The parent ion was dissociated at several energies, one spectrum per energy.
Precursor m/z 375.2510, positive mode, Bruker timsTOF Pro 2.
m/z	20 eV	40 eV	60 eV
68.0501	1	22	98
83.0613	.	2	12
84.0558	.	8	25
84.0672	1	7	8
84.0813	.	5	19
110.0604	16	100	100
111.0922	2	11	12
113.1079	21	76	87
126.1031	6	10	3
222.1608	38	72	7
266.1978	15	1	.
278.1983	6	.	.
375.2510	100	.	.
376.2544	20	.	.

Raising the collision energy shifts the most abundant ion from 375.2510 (C19H31N6O2+) to 110.0604 (C6H8NO+).
Which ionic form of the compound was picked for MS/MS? [M+H]+
Exercise: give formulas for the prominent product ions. 266.1978 C13H24N5O+, 222.1608 C12H20N3O+, 126.1031 C6H12N3+, 113.1079 C6H13N2+, 111.0922 C6H11N2+, 110.0604 C6H8NO+, 84.0813 C5H10N+, 84.0558 C3H6N3+
From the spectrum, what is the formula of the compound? C19H30N6O2
Report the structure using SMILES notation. Cc1noc(C)c1CN1CCN(C(C)C(=O)Nc2ccnn2C(C)C)CC1
